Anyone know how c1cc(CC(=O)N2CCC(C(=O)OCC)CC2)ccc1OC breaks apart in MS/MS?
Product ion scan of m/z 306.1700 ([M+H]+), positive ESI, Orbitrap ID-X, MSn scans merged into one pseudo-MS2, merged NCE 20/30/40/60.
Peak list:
42.034 ... 5 / 55.054 ... 22 / 56.049 ... 26 / 77.038 ... 7 / 78.046 ... 27 / 84.081 ... 57 / 91.054 ... 8 / 94.065 ... 7 / 112.076 ... 47 / 121.065 ... 70 / 158.117 ... 100 / 306.170 ... 49
